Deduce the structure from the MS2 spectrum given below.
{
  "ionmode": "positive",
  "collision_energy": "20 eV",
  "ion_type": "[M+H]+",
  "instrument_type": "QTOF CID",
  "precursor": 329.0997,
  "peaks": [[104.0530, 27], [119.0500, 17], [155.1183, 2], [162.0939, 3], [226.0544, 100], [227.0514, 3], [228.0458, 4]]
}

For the [M+H]+ case the neutral comes to 329.0997 - 1.0073 = 328.0924 Da.
Got 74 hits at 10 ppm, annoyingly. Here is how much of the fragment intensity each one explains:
C14H18ClFN4S -0.2 ppm, 96%
C11H21FN2O4S2 -0.8 ppm, 97%
C12H14F2N6OS +1.9 ppm, 100%
C14H20N2O3S2 +2.7 ppm, 97%
C12H17FN6S2 -4.8 ppm, 97%
The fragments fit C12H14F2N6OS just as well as C14H20N2O3S2, but the true formula is C14H20N2O3S2 (+2.7 ppm, RDBE 6).
Peak-by-peak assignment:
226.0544 C10H12NO3S+, loss of C4H9NS
119.0500 C8H7O+, loss of C6H14N2O2S2
104.0530 C4H10NS+, loss of C10H11NO3S
Fragment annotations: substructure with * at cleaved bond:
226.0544 *S(=O)(=O)CCNC(=O)c1cccc(C)c1
119.0500 *C(=O)c1cccc(C)c1
104.0530 *N1CCSCC1
The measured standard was 3-methyl-N-[2-(thiomorpholine-4-sulfonyl)ethyl]benzamide (C14H20N2O3S2), SMILES Cc1cccc(C(=O)NCCS(=O)(=O)N2CCSCC2)c1.
